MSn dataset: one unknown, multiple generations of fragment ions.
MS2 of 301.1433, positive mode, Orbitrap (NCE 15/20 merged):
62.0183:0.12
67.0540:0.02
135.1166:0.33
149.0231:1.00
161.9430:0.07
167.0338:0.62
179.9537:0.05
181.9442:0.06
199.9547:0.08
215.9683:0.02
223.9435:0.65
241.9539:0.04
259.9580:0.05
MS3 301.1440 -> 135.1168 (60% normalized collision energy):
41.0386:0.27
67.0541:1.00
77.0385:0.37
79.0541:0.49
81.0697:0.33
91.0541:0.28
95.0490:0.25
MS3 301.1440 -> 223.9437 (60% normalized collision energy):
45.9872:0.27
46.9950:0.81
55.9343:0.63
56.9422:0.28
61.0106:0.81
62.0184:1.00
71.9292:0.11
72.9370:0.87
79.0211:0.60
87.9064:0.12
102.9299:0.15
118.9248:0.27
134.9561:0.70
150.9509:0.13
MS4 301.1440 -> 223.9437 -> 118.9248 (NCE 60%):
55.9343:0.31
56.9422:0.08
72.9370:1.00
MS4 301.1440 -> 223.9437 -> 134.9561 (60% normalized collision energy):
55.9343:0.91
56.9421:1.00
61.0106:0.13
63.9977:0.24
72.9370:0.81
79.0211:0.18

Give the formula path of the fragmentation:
C18H21O4+ -(C8H6O4)-> C10H15+
What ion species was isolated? [M+H]+. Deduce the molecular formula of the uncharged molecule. C18H20O4. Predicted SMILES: O=C(O)c1ccccc1C(=O)OC1CC2CC1C1CCCC21.
